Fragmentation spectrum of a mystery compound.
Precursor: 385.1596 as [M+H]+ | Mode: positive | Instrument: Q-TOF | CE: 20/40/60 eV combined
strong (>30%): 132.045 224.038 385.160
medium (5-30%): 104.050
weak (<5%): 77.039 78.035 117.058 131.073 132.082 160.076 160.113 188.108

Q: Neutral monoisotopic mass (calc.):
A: 384.1508
Q: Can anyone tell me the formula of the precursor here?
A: C21H25N2O3S+
Q: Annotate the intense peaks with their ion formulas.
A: 224.038 C10H10NO3S+, 188.108 C12H14NO+, 160.076 C10H10NO+, 132.045 C8H6NO+, 104.050 C7H6N+
Q: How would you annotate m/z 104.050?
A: C7H6N+
Q: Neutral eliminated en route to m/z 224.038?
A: C11H15N
Q: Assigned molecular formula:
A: C21H24N2O3S
Q: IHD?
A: 11
Q: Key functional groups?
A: amide; aniline nitrogen; sulfonamide; benzene ring
Q: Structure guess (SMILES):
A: CCc1cccc2c1N(C(=O)c1ccc(N3CCCS3(=O)=O)cc1)CCC2
